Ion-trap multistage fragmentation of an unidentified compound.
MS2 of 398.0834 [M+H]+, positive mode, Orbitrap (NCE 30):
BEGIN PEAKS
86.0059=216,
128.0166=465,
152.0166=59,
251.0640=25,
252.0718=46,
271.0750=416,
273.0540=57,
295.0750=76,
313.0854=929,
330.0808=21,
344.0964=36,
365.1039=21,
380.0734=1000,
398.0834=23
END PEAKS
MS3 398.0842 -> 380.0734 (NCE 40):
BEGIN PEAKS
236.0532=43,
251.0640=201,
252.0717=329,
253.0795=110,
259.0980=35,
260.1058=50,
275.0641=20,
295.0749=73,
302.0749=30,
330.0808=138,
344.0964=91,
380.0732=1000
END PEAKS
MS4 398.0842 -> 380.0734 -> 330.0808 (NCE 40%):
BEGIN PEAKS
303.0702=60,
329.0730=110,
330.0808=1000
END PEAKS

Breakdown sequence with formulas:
C19H17ClN5OS+ -(H2O)-> C19H15ClN5S+ -(CH3Cl)-> C18H12N5S+
Question: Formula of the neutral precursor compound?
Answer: C19H16ClN5OS
Question: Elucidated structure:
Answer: CC(O)(C#Cc1ccc2c(c1)N(c1nc(N)ncc1Cl)CC2)c1nccs1
